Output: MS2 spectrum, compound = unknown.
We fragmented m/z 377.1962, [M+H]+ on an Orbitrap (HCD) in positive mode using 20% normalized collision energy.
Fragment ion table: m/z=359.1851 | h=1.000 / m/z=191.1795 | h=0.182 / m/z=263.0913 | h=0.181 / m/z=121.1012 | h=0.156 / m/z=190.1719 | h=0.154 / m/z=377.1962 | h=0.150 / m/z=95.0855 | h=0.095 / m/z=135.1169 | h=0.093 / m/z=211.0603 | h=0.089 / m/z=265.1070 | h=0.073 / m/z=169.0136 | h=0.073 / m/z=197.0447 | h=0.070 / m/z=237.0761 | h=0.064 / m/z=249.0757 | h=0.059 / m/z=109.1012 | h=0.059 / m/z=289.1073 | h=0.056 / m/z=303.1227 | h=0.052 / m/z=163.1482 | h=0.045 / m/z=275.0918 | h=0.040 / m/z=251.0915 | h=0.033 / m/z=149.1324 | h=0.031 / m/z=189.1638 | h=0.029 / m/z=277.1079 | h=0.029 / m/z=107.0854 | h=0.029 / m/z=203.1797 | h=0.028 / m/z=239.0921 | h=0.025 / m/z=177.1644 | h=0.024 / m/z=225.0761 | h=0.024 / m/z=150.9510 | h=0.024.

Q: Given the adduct [M+H]+, what is the neutral mass? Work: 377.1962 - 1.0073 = 376.1889 Da.
Accurate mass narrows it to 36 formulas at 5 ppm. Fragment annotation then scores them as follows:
C17H24F4N4O +0.8 ppm, 99%
C21H28O6 +0.9 ppm, 99%
C15H21FN10O +1.4 ppm, 97%
C16H29ClN4O4 +3.2 ppm, 99%
Tied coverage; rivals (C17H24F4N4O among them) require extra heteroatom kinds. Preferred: C21H28O6, +0.9 ppm, RDBE 8.
Going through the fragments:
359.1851 C21H27O5+, loss of water (H2O)
263.0913 C14H15O5+, loss of C7H14O
191.1795 C14H23+, loss of C7H6O6
190.1719 C14H22+, loss of C7H7O6
121.1012 C9H13+, loss of C12H16O6
To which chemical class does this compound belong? Naphthopyrans
Answer: C21H28O6, CC12CCC3C(C)(C)C(O)CCC3(C)C1Cc1c(oc(C(=O)O)cc1=O)O2
